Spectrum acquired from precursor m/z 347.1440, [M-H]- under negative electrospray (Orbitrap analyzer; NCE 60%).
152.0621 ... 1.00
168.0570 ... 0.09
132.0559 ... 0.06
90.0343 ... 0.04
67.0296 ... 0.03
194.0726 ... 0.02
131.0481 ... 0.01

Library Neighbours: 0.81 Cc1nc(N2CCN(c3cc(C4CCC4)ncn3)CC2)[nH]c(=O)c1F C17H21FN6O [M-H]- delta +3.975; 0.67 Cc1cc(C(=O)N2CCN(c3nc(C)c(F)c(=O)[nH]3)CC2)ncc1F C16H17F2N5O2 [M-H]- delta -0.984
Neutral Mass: 348.1510
Candidate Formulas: C18H21F5O (+0.1 ppm), C16H18F2N6O (+0.7 ppm), C13H27F3N2OS2 (-1.2 ppm), C18H22ClFN4 (-1.2 ppm), C15H22F6O2 (-3.2 ppm); 34 CHNOPSFCl formulas within 5 ppm
Formula: C16H18F2N6O
Smiles: Cc1nc(N2CCN(c3ncnc(C4CC4)c3F)CC2)[nH]c(=O)c1F
